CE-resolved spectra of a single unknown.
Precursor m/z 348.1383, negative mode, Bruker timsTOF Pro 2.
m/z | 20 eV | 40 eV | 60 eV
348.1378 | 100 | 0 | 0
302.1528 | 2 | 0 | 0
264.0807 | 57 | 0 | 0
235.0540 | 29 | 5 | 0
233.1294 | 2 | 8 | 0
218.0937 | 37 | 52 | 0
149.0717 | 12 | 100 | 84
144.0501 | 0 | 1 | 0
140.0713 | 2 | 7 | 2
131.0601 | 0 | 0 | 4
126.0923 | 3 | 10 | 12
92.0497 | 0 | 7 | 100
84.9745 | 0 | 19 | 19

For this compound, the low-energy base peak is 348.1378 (C17H22N3O3S-) and the high-energy base peak is 92.0497 (C6H6N-).
1. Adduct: [M-H]-
2. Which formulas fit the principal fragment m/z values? 264.0807 C12H14N3O2S-, 235.0540 C11H11N2O2S-, 218.0937 C11H12N3O2-, 149.0717 C8H9N2O-, 126.0923 C7H12NO-, 92.0497 C6H6N-, 84.9745 C3HOS-
3. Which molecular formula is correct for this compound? C17H23N3O3S
4. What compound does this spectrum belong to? 3-(2-methylbutanoyl)-N-[4-(methylcarbamoyl)phenyl]-1,3-thiazolidine-4-carboxamide
5. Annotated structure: CCC(C)C(=O)N1CSCC1C(=O)Nc1ccc(C(=O)NC)cc1
